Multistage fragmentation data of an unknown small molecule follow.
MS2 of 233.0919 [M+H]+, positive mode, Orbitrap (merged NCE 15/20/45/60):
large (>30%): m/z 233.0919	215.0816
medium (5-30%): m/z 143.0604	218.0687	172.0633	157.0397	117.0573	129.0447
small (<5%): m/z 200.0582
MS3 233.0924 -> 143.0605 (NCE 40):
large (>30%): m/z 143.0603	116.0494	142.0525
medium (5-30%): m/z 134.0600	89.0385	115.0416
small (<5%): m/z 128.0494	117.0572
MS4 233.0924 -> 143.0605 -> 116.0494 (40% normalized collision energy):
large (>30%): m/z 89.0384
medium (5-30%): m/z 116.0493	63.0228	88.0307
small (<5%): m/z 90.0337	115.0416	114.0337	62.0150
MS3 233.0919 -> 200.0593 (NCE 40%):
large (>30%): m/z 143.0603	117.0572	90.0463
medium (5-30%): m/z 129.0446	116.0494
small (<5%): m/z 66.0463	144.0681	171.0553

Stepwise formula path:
C12H13N2O3+ -(C3H6O3)-> C9H7N2+ -(CHN)-> C8H6N+
C12H13N2O3+ -(CH5O)-> C11H8N2O2+
Formula	C12H12N2O3
Smiles	COc1ccc(C)cc1-n1ccc(C(=O)O)n1
